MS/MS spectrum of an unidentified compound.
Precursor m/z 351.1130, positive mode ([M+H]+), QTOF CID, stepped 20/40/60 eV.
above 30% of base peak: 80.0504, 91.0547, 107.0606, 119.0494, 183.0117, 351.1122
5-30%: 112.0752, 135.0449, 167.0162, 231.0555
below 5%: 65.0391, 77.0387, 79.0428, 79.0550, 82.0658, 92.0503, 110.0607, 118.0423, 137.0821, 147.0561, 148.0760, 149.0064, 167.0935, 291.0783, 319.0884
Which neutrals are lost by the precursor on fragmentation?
CH4O (methanol) to 319.0884
Anyone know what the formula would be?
C15H18N4O4S
Give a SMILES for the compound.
COC1CN(S(=O)(=O)c2cccc3c2OCC3)CC1c1c[nH]nn1
